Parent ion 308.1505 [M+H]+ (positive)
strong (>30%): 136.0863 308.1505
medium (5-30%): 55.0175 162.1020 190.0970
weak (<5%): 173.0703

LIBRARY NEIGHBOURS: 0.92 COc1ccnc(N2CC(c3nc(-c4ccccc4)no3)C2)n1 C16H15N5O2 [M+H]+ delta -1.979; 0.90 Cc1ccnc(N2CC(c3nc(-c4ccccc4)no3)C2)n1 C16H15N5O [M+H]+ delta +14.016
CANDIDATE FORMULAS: C17H17N5O (-0.3 ppm), C9H19ClFN9 (-1.2 ppm), C11H22ClF4N3 (-2.0 ppm), C14H23F2NO2S (+4.8 ppm); 12 CHNOPSFCl formulas within 5 ppm
FORMULA: C17H17N5O
PRECURSOR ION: C17H18N5O+
SMILES: c1(-c2noc(C3CN(c4nc(C)cnc4C)C3)n2)ccccc1
INSTRUMENT: Orbitrap ID-X
COLLISION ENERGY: 20% (normalized)
